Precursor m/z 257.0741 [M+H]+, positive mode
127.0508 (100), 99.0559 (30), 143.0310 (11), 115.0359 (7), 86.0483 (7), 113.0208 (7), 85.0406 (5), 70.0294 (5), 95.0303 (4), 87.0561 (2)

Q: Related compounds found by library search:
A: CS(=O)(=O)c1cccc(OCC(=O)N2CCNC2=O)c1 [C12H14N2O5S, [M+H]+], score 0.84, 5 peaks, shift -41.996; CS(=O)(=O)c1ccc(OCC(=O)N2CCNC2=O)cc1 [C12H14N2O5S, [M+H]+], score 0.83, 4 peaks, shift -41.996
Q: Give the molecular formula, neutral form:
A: C11H10F2N2O3
Q: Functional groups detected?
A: amide; imide; urea; benzene ring; aryl fluoride
Q: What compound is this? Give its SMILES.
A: O=C(COc1ccc(F)cc1F)N1CCNC1=O
Q: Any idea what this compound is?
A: 1-[2-(2,4-difluorophenoxy)acetyl]imidazolidin-2-one
Q: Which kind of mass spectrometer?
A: Bruker timsTOF Pro 2
Q: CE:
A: 40 eV
Q: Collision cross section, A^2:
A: 151.5
